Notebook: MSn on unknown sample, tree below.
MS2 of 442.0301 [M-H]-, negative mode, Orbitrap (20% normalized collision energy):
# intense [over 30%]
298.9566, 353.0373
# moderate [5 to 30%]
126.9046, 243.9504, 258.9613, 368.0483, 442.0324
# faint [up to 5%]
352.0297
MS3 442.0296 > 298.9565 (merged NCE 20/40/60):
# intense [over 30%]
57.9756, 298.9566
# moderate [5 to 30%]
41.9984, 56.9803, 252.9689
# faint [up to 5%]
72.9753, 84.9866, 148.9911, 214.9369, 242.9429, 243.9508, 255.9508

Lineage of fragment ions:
C20H14Cl2N5OS- -(C10H9N)-> C10H5Cl2N4OS-
FORMULA	C20H15Cl2N5OS
SMILES	Nn1c(SCC(=O)Nc2ccc3ccccc3c2)nnc1-c1ccc(Cl)c(Cl)c1
